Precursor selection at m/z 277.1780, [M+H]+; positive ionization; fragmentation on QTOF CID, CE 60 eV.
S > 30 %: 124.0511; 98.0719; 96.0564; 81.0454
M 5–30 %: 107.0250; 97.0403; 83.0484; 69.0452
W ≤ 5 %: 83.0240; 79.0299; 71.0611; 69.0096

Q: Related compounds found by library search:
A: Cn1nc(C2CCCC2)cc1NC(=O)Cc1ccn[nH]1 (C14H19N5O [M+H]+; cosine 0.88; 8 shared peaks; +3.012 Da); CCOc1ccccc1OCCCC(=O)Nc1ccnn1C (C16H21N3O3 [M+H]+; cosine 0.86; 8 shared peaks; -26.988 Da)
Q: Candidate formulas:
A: C10H21FN6O2 (-1.0 ppm), C13H20N6O (+3.1 ppm), C12H25ClN4O (-3.5 ppm); 12 CHNOPSFCl formulas within 10 ppm
Q: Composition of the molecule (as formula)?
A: C13H20N6O
Q: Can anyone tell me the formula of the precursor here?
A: C13H21N6O+
Q: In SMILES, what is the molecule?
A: CCC(C)n1ncc(NC(=O)Nc2cc(C)n[nH]2)c1C
